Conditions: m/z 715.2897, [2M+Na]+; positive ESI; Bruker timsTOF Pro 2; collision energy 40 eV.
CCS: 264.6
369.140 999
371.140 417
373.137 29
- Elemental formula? C16H21F3N2O3
